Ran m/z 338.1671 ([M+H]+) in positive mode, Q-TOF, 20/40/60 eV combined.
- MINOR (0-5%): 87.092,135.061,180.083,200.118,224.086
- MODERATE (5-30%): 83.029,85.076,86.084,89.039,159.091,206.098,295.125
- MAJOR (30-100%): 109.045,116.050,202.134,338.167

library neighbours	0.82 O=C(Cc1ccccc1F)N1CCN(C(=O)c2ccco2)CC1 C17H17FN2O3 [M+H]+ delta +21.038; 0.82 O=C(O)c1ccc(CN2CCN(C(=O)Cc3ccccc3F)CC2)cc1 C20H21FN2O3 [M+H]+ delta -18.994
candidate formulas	C20H20FN3O (+2.3 ppm), C12H21F6N3O (+2.8 ppm), C16H26ClF2NO2 (-6.5 ppm); 37 CHNOPSFCl formulas within 10 ppm
formula	C20H20FN3O
fragments	202.134 C12H16N3+, 116.050 C8H6N+, 109.045 C7H6F+
smiles	N#Cc1ccc(CN2CCN(C(=O)Cc3cccc(F)c3)CC2)cc1
